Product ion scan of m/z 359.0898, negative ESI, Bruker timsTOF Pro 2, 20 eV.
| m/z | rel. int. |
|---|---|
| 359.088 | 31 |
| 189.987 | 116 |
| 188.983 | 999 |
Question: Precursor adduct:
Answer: [M-H]-
Question: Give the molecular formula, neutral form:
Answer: C18H20N2O2S2
Question: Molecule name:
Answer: N-[3-(morpholin-4-yl)propyl]-3,7-dithiatricyclo[6.4.0.0,2,6]dodeca-1(8),2(6),4,9,11-pentaene-4-carboxamide
Question: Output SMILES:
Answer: O=C(NCCCN1CCOCC1)c1cc2sc3ccccc3c2s1
